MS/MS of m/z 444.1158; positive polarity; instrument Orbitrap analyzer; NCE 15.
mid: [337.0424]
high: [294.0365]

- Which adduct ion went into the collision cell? [M+H]+
- Molecular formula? C20H21N5O3S2
- Can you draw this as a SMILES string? Nn1c(SCC(=O)NC(=O)NCc2ccccc2)nc2sc3c(c2c1=O)CCCC3
